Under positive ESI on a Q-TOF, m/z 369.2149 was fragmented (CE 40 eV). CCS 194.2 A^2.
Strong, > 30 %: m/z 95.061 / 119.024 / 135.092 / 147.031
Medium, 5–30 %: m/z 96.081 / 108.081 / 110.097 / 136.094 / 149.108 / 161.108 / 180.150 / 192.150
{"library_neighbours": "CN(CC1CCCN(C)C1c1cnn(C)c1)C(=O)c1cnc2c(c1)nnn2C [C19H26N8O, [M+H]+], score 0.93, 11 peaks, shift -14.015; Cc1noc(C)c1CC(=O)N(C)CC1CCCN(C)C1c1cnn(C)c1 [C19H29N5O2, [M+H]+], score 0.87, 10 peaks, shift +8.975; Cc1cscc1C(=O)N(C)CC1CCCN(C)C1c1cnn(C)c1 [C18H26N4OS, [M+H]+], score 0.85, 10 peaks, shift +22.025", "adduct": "[M+H]+", "candidate_formulas": "C18H24N8O (+0.9 ppm), C11H29N8O4P (+7.3 ppm), C18H35ClFO2P (+7.9 ppm), C18H29FN4OS (+8.2 ppm), C15H28N8OS (-8.3 ppm); 46 CHNOPSFCl formulas within 10 ppm", "formula": "C18H24N8O", "smiles": "C(=O)(c1cnc2[nH]nnc2c1)N(C)CC1CCCN(C)C1c1cnn(C)c1"}
